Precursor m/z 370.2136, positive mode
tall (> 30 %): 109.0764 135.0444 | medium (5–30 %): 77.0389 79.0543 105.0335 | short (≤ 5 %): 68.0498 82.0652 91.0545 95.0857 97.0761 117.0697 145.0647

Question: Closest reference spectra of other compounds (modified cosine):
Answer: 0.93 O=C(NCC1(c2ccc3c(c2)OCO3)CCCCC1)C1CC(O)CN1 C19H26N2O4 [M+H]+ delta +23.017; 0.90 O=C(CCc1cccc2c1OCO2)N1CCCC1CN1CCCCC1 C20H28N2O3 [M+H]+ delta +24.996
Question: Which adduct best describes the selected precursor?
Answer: [M+H]+
Question: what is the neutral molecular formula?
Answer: C21H27N3O3
Question: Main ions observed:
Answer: 135.0444 C8H7O2+; 109.0764 C6H9N2+; 77.0389 C6H5+
Question: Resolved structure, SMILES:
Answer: Cc1cc(C)n(CC(=O)NCC2(c3ccc4c(c3)OCO4)CCCCC2)n1
Question: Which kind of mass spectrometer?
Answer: Bruker timsTOF Pro 2
Question: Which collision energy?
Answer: 60 eV
Question: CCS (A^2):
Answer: 189.9
